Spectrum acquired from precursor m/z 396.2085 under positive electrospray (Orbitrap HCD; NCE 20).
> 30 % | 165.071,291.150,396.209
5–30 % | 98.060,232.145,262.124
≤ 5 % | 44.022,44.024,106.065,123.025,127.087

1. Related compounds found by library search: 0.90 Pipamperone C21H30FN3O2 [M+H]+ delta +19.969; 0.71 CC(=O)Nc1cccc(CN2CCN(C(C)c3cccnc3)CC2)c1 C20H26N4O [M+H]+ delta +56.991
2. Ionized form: [M+H]+
3. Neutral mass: 395.2009
4. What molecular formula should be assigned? C23H26FN3O2
5. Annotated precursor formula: C23H27FN3O2+
6. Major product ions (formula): 291.150 C16H20FN2O2+, 262.124 C15H17FNO2+, 232.145 C13H18N3O+, 165.071 C10H10FO+, 98.060 C5H8NO+
7. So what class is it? Organic oxygen compounds > Organooxygen compounds > Carbonyl compounds
8. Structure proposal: O=C(CCCN1CCC2(CC1)C(=O)NCN2c1ccccc1)c1ccc(F)cc1
9. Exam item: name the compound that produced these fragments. spiperone
